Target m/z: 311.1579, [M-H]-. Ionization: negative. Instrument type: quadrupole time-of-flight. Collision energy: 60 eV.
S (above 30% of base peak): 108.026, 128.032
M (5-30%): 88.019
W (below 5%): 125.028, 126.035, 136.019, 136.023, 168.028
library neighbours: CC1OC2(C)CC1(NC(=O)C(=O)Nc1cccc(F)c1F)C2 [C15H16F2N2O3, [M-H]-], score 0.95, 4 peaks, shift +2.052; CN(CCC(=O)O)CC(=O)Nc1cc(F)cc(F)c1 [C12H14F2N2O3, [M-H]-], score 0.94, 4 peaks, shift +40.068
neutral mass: 312.1649
formula: C16H22F2N2O2
fragments: 168.028 C8H4F2NO-; 128.032 C6H4F2N-; 108.026 C6H3FN-; 88.019 C6H2N-
groups: amide, secondary amine, benzene ring, aryl fluoride
smiles: CC1(C)CC(NCC(=O)Nc2cc(F)ccc2F)C(C)(C)O1
name: N-(2,5-difluorophenyl)-2-[(2,2,5,5-tetramethyloxolan-3-yl)amino]acetamide
